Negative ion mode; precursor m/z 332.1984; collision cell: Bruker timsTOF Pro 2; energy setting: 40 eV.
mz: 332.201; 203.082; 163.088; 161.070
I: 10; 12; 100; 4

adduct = [M-H]-
formula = C18H27N3O3
rdbe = 7
name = 3-[2-(3-ethyl-3-methylmorpholin-4-yl)acetamido]-N,N-dimethylbenzamide
smiles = CCC1(C)COCCN1CC(=O)Nc1cccc(C(=O)N(C)C)c1
